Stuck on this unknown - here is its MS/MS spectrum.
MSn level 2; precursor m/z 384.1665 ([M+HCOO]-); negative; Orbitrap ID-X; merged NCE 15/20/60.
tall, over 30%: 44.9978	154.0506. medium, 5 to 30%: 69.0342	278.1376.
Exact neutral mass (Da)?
339.1682
Which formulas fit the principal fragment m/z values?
154.0506 C7H8NO3-; 69.0342 C4H5O-; 44.9978 CHO2-
What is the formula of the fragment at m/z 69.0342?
C4H5O-
Fragment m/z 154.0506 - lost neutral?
C11H18O5
Empirical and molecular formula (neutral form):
C17H25NO6
What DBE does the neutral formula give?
6
Identify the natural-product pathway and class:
Alkaloids / Lysine alkaloids / Piperidine alkaloids
Elucidated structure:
CC(=O)OC1(C)CC(C)C(=O)C(C(O)CC2CC(=O)NC(=O)C2)C1
Structure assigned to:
Acetoxycycloheximide
